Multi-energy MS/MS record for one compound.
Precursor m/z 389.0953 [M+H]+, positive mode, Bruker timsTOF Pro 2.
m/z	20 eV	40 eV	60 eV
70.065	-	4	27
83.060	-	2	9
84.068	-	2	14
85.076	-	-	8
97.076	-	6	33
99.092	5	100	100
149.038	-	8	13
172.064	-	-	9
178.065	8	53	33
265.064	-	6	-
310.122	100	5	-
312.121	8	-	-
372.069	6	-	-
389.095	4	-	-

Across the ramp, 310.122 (C14H20N3O3S+) is the base peak at the low end and 99.092 (C5H11N2+) at the high end.
Peak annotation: 310.122 C14H20N3O3S+, 149.038 C4H9N2O2S+, 99.092 C5H11N2+, 97.076 C5H9N2+, 84.068 C4H8N2+, 70.065 C4H8N+. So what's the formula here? C14H20N4O5S2. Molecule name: 4-{[5-(ethanesulfonyl)-1,3-benzoxazol-2-yl]methyl}piperazine-1-sulfonamide. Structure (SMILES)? O=S(=O)(CC)c1ccc2oc(CN3CCN(S(N)(=O)=O)CC3)nc2c1.
